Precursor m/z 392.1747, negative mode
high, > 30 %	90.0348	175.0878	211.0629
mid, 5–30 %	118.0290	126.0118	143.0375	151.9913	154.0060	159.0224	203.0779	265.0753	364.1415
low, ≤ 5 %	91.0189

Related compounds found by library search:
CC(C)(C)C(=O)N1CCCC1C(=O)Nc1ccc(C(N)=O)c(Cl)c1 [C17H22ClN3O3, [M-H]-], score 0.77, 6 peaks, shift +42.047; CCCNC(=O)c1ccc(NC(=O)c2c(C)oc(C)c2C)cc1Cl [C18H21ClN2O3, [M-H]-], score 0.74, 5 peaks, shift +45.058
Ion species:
[M-H]-
What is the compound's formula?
C20H28ClN3O3
MS2 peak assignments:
265.0753 C13H14ClN2O2-; 211.0629 C10H12ClN2O-; 175.0878 C10H11N2O-; 118.0290 C7H4NO-; 90.0348 C6H4N-
Substructures:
amide, tertiary amine, benzene ring, morpholine, aryl chloride
Structure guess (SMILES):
c1cc(C(=O)NCCC)c(Cl)cc1NC(=O)C1COCCN1CC1CCC1
Best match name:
N-[3-chloro-4-(propylcarbamoyl)phenyl]-4-(cyclobutylmethyl)morpholine-3-carboxamide
Instrument:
Bruker timsTOF Pro 2
Collision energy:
60 eV
CCS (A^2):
216.2
